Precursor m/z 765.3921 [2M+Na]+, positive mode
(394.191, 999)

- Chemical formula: C21H26FN3O2
- Which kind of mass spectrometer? Bruker timsTOF Pro 2
- Which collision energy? 40 eV
- Collision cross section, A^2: 271.1
